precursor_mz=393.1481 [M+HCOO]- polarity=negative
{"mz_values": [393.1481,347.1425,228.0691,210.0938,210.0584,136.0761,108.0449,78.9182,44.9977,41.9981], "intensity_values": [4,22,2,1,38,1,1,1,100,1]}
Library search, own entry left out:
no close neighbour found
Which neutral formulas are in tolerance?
C11H18F6N6 (+0.5 ppm), C18H24N2O3S (-2.5 ppm), C8H20ClF3N10 (-4.0 ppm); 36 CHNOPSFCl formulas within 5 ppm
Top-ranked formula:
C18H24N2O3S
2D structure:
CCOc1ccccc1NC(=O)NCCC(CCO)c1cccs1
Which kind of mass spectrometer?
Orbitrap ID-X
Collision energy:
NCE 15
